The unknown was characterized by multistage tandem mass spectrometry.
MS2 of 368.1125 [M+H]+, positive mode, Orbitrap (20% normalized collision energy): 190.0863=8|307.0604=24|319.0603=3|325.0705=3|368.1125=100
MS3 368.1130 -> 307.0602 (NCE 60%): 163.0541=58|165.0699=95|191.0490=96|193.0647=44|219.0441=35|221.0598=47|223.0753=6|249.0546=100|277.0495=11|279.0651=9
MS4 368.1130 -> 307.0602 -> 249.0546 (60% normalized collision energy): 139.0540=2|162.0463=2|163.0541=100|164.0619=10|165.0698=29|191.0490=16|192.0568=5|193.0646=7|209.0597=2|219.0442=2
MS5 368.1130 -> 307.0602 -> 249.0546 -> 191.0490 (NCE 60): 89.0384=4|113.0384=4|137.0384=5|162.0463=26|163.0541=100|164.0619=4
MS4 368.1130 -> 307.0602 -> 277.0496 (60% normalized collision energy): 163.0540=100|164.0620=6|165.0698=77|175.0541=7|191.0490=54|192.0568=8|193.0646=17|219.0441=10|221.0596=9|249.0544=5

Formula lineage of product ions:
C20H18NO6+ -(C2H7NO)-> C18H11O5+ -(C2H2O2)-> C16H9O3+ -(C2H2O2)-> C14H7O+
C20H18NO6+ -(C2H7NO)-> C18H11O5+ -(CH2O)-> C17H9O4+
1. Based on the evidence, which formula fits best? C20H17NO6
2. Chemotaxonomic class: Phthalide isoquinolines
3. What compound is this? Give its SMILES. CN1CCc2cc3c(cc2C1C1OC(=O)c2c1ccc1c2OCO1)OCO3
4. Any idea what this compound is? bicuculline
